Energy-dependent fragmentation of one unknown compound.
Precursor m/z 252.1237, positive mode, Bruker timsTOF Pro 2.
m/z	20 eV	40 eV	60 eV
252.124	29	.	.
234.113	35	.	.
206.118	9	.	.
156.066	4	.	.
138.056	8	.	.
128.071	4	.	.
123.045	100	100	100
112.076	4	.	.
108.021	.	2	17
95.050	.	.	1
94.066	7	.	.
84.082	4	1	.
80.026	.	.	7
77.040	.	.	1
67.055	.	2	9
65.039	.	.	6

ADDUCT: [M+H]+
FRAGMENTS: 234.113 C13H16NO3+; 123.045 C7H7O2+; 108.021 C6H4O2+
FORMULA: C13H17NO4
SMILES: CCc1ccc(C(=O)N2CCCC(C(=O)O)C2)o1
